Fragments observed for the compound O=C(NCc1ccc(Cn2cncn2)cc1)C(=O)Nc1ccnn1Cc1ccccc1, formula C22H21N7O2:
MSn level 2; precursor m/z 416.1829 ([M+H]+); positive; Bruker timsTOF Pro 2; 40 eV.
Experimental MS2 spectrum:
84.0559 (4), 91.0546 (100), 110.0354 (11), 119.0733 (5), 120.0812 (31), 200.0817 (4), 302.1282 (4)
CCS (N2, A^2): 186.4
